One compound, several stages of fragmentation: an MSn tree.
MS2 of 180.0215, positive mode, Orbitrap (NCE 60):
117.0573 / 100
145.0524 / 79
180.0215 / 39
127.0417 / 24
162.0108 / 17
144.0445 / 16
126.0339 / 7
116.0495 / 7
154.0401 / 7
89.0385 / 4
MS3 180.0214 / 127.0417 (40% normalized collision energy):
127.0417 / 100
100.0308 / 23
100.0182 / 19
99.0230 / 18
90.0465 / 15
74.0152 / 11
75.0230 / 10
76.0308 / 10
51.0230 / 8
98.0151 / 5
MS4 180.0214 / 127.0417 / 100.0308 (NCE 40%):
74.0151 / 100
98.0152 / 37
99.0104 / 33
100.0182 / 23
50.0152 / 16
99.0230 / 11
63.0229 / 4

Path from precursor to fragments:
C9H7ClNO+, minus ClH2O gives C9H5N+, minus CHN gives C8H4+
{"adduct": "[M+H]+", "formula": "C9H6ClNO", "class": "Organoheterocyclic compounds > Quinolines and derivatives > Haloquinolines", "smiles": "Oc1ccc(Cl)c2cccnc12", "name": "5-CHLORO-8-HYDROXYQUINOLINE"}
